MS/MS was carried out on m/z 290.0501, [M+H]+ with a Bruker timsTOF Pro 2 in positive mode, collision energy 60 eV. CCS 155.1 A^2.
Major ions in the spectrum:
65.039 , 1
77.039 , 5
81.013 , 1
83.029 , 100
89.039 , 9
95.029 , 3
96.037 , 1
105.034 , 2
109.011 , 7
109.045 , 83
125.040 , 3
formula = C11H12FNO5S
smiles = Cc1cccc(F)c1S(=O)(=O)N1CC(O)(C(=O)O)C1
name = 1-(2-fluoro-6-methylbenzenesulfonyl)-3-hydroxyazetidine-3-carboxylic acid
